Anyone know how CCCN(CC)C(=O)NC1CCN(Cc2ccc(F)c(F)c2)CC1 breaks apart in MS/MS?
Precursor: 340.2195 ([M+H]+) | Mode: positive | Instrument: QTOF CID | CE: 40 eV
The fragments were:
dominant, 30-100%: 127.036 | intermediate, 5-30%: 253.115,210.110,114.092 | minor, 0-5%: 125.072,72.045
